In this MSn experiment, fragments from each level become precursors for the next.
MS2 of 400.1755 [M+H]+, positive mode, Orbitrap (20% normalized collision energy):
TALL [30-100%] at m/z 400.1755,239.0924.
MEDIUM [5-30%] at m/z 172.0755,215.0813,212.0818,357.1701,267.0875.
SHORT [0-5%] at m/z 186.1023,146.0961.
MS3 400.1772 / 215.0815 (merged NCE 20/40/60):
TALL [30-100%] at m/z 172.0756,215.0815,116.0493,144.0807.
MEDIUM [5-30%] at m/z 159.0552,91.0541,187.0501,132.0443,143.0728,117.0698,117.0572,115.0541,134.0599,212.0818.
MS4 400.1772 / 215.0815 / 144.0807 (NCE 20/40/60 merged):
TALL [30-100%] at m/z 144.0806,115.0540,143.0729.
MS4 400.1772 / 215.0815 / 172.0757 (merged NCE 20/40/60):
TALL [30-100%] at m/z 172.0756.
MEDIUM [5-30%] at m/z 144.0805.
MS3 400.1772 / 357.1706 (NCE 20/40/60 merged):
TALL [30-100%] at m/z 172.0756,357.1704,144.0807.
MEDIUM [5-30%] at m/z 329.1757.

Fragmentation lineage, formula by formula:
C23H22N5O2+, minus CHNO gives C22H21N4O+
{"formula": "C23H21N5O2", "smiles": "c1ccc2c(c1)CCCN2C(=O)Cn1nc2cc(-c3ccccc3)nc(C)n2c1=O"}
